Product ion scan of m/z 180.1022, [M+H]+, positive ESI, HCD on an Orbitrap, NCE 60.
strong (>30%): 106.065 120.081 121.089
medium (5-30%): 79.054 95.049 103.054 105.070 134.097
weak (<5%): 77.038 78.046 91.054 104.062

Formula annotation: C10H13NO2
Candidate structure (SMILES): Cc1cccc(C)c1NCC(=O)O
